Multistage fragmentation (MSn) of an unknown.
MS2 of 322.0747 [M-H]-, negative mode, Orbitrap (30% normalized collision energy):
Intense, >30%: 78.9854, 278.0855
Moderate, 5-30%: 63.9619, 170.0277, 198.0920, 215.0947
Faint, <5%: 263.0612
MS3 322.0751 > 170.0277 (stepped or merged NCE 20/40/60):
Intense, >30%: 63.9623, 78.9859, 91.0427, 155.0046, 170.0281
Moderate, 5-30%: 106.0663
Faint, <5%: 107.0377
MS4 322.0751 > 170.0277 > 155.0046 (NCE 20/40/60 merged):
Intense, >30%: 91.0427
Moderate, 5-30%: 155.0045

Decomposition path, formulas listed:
C15H16NO5S- -(C8H8O3)-> C7H8NO2S- -(CH3)-> C6H5NO2S-
What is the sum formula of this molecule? C15H17NO5S
Translate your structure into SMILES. CS(=O)(=O)c1cc(NC(=O)CC2C=CCC2)cc(C(=O)O)c1
